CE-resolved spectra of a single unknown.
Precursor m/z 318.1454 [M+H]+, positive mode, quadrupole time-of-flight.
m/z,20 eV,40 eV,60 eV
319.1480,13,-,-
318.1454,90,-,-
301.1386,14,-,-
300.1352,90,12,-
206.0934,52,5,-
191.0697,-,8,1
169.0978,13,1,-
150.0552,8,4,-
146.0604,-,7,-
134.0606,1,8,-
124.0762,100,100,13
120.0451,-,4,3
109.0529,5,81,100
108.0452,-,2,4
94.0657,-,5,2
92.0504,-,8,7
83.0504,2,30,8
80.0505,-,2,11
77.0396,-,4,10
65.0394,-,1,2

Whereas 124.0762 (C7H10NO+) is the most intense fragment under gentle conditions, 109.0529 (C6H7NO+) prevails under harsh ones.
FRAGMENTS	300.1352 C16H18N3O3+; 206.0934 C10H12N3O2+; 169.0978 C8H13N2O2+; 124.0762 C7H10NO+; 109.0529 C6H7NO+; 83.0504 C5H7O+; 80.0505 C5H6N+
FORMULA	C16H19N3O4
SMILES	COc1ccccc1NC(=O)Cc1noc(C2CCOCC2)n1
